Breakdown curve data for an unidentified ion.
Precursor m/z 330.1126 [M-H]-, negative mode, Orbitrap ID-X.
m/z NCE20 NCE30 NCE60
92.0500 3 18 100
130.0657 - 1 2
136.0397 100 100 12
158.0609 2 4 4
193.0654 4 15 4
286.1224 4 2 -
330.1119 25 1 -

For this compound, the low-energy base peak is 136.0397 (C7H6NO2-) and the high-energy base peak is 92.0500 (C6H6N-).
1. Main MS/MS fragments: 193.0654 C14H9O-; 136.0397 C7H6NO2-; 92.0500 C6H6N-
2. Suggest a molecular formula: C21H17NO3
3. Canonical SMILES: CC(=CC(=O)Nc1ccccc1C(=O)O)c1ccc2ccccc2c1
